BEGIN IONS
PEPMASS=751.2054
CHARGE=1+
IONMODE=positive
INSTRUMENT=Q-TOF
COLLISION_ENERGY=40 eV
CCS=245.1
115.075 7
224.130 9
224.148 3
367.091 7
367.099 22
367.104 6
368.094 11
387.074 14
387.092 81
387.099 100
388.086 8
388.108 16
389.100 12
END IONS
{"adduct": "[2M+Na]+", "formula": "C15H19F3N2O3S", "smiles": "FC(F)(F)c1cc(S(C)(=O)=O)ccc1NC1CCN(C(=O)CC)C1"}
